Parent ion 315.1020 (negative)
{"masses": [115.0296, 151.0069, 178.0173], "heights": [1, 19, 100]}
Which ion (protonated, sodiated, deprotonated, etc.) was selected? [M-H]-. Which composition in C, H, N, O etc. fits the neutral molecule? C16H17ClN4O. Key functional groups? benzene ring, aryl chloride. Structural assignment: CCc1noc(CC)c1CNc1cnc2cc(Cl)ccc2n1. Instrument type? Bruker timsTOF Pro 2. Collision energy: 40 eV. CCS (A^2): 175.9.
